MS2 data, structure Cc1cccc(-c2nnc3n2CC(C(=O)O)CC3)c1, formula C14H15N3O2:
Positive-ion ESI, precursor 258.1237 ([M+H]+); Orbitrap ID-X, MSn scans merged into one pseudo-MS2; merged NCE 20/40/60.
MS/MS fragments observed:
41.0386 23
51.0229 249
55.0290 50
56.0368 61
63.0228 61
65.0385 415
67.0540 22
78.0337 234
91.0541 999
95.0603 244
96.0443 474
104.0494 25
109.0647 25
118.0651 476
131.0603 35
172.0869 30
173.0947 529
212.1182 484
214.1339 38
258.1232 691
